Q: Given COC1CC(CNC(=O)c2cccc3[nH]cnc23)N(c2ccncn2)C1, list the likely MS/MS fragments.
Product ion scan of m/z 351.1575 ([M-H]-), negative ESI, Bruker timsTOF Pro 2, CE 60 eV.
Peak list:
- Strong [above 30% of base peak]: 94.0420 [C4H4N3-] 116.0387 [C7H4N2-] 117.0463 [C7H5N2-] 142.0410 [C8H4N3-]
- Medium [5-30%]: 93.0463 [C5H5N2-] 115.0308 [C7H3N2-] 160.0524 [C8H6N3O-] 172.0507 [C9H6N3O-]
